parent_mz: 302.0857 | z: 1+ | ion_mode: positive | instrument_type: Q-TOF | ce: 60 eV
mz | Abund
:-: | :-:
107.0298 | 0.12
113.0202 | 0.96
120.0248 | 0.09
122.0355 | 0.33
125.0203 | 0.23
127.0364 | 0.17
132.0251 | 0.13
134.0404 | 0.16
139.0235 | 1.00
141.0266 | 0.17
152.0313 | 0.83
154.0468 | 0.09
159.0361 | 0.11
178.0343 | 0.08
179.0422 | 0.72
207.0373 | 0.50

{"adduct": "[M+H]+", "formula": "C14H9F2N5O", "groups": "amide; benzene ring; pyrazole; aryl fluoride", "smiles": "c1nccnc1NC(=O)c1ccn(-c2c(F)cccc2F)n1"}
